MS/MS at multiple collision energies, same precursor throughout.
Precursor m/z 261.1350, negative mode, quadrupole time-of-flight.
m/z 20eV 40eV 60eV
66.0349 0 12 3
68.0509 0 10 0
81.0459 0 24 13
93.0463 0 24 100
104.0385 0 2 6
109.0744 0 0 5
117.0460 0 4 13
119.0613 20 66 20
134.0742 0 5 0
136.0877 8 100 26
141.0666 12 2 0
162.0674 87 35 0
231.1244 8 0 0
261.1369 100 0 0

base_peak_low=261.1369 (C13H17N4O2-); base_peak_high=93.0463 (C5H5N2-)
1. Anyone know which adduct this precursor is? [M-H]-
2. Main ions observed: 162.0674 C8H8N3O-, 141.0666 C6H9N2O2-, 136.0877 C7H10N3-, 119.0613 C7H7N2-, 117.0460 C7H5N2-, 93.0463 C5H5N2-, 81.0459 C4H5N2-, 68.0509 C4H6N-
3. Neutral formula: C13H18N4O2
4. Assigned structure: C1OCC2C1C2NC(=O)NC1CCc2[nH]cnc2C1
